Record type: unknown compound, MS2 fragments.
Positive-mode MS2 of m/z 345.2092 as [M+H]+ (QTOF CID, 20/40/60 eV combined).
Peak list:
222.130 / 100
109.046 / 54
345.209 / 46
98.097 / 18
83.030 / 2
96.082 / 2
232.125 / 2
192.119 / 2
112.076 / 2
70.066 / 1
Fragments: 222.130 C13H17FNO+, 109.046 C7H6F+, 98.097 C6H12N+
Formula: C19H25FN4O
Smiles: Fc1ccccc1COC1CCCN(Cc2nnc3n2CCCC3)C1
